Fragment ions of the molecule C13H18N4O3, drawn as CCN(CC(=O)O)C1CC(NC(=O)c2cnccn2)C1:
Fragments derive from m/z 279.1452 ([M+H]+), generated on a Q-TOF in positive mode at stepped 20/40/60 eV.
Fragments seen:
279.146 65 C13H19N4O3+
233.140 16 C12H17N4O+
176.083 100 C9H10N3O+
159.063 7
158.072 34 C9H8N3+
156.102 12 C8H14NO2+
149.072 2 C8H9N2O+
131.061 5
107.024 19 C5H3N2O+
104.071 3 C4H10NO2+
82.065 3 C5H8N+
79.029 43 C4H3N2+
Collision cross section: 165.7
